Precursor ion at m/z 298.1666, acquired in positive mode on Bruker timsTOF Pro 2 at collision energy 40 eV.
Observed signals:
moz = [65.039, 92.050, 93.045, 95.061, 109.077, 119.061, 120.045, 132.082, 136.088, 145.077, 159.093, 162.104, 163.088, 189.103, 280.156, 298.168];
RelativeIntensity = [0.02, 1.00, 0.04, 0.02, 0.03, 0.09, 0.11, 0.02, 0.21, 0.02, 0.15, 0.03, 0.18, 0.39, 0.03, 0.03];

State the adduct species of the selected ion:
[M+H]+
What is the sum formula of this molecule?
C16H19N5O
SMILES:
Cc1cccc(C(=O)N2CCN(c3ccnc(C)n3)CC2)n1
So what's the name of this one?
2-methyl-4-[4-(6-methylpyridine-2-carbonyl)piperazin-1-yl]pyrimidine
